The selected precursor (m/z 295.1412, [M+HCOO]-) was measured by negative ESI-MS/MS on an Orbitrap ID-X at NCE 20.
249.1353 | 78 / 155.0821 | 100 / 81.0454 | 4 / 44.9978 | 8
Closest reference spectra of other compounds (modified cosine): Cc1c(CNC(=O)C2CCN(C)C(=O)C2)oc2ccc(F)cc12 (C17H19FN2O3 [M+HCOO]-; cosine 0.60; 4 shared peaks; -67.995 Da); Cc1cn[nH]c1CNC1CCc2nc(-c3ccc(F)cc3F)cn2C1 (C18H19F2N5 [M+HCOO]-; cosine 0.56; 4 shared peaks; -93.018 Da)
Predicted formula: C12H18N4O2
Q: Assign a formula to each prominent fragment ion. 249.1353 C12H17N4O2-; 155.0821 C7H11N2O2-; 81.0454 C4H5N2-
Predicted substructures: amide; secondary amine; pyrrolidine; imidazole
Proposed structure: C1NCC2(C(=O)NCc3nc[nH]c3C)COCC12
